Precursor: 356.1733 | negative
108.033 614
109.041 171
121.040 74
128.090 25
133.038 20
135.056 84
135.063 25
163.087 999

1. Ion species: [M-H]-
2. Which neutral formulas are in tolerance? C10H25ClFN9O2 (+0.6 ppm), C18H23N5O3 (+1.4 ppm), C14H28FNO8 (+1.9 ppm), C12H25F2N5O5 (-5.0 ppm); 46 CHNOPSFCl formulas within 10 ppm
3. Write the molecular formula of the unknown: C18H23N5O3
4. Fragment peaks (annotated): 163.087 C9H11N2O-; 135.056 C7H7N2O-; 121.040 C6H5N2O-; 109.041 C5H5N2O-
5. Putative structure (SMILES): Cc1cc(NC(=O)N2CCC(Oc3cccnc3N3CCCC3)C2)no1
6. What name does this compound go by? N-(5-methyl-1,2-oxazol-3-yl)-3-{[2-(pyrrolidin-1-yl)pyridin-3-yl]oxy}pyrrolidine-1-carboxamide
7. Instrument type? Bruker timsTOF Pro 2
8. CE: 60 eV
9. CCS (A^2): 188.8
